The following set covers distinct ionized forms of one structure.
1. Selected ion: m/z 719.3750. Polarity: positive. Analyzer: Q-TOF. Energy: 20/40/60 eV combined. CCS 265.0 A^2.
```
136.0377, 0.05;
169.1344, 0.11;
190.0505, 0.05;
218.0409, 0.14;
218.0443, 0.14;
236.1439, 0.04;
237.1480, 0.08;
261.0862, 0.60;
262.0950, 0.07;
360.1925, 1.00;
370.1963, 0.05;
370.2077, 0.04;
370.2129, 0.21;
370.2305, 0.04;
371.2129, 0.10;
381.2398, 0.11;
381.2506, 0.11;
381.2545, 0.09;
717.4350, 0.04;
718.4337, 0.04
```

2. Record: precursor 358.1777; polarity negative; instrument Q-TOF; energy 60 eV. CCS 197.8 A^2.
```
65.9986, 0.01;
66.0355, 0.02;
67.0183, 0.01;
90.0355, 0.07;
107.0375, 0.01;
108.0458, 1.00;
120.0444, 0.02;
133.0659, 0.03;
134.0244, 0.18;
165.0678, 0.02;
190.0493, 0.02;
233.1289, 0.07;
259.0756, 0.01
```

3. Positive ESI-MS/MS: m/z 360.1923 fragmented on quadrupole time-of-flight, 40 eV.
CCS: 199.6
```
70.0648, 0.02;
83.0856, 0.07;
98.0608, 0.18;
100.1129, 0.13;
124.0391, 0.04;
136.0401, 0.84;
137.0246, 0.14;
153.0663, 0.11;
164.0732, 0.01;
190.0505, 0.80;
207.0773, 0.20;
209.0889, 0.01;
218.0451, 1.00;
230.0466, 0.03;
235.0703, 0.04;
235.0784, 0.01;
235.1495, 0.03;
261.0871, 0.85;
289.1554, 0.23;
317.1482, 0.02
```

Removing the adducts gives 359.1839 from 719.3750 as [2M+H]+; 359.1850 from 358.1777 as [M-H]-; 359.1850 from 360.1923 as [M+H]+.
Which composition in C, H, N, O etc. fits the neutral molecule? C19H25N3O4
Propose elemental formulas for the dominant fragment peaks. from the [M-H]- precursor, 233.1289 C13H17N2O2-; 134.0244 C7H4NO2-; 108.0458 C6H6NO-; 90.0355 C6H4N-
Can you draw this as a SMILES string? CN1CC(C(=O)Nc2ccc(C(=O)NC3CCCCC3)c(O)c2)CC1=O
